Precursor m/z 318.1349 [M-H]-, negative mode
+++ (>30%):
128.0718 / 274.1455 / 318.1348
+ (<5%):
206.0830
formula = C17H21NO5
groups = carboxylic acid; amide; benzene ring; piperidine
smiles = O=C(O)C1CCCN(C(=O)CCc2ccc3c(c2)OCCO3)C1
instrument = Bruker timsTOF Pro 2
collision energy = 20 eV
ccs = 174.3
